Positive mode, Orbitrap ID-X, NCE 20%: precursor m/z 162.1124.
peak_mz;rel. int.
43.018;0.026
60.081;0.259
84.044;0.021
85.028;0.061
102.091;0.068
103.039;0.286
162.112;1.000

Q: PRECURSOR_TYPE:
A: [M]+
Q: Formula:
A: C7H16NO3+
Q: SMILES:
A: C[N+](C)(C)CC(O)CC(=O)O
Q: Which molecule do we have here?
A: L-carnitine
Q: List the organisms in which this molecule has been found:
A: Homo sapiens, Caenorhabditis elegans
